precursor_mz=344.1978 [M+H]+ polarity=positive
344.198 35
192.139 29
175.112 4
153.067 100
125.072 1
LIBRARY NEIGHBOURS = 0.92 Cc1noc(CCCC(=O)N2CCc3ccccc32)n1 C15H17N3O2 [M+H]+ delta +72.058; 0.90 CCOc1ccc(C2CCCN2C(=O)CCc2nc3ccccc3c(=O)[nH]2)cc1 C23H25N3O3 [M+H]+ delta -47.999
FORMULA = C19H25N3O3
FRAGMENTS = 192.139 C12H18NO+; 175.112 C12H15O+; 153.067 C7H9N2O2+
GROUPS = amide; methoxy; benzene ring
SMILES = COc1ccc2c(c1)CC(C)N(C(=O)CCCc1nc(C)no1)C2C
INSTRUMENT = Bruker timsTOF Pro 2
COLLISION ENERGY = 20 eV
CCS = 185.9
